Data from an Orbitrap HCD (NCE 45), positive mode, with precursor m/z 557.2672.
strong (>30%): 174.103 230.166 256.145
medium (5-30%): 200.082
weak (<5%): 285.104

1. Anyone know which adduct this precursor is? [M+H]+
2. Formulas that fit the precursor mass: C31H33FN6O3 (+0.2 ppm), C19H44F3N6O3PS2 (-1.2 ppm), C30H43ClF2O3S (+1.7 ppm), C23H42F5O7P (+2.0 ppm), C25H35F3N6O5 (-3.9 ppm); 200 CHNOPSFCl formulas within 5 ppm
3. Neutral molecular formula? C31H33FN6O3
4. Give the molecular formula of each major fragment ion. 256.145 C15H18N3O+; 230.166 C14H20N3+; 174.103 C10H12N3+
5. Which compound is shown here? Pexmetinib
6. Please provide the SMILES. Cc1ccc(-n2nc(C(C)(C)C)cc2NC(=O)NCc2cc(F)ccc2Oc2ccc3c(cnn3CCO)c2)cc1
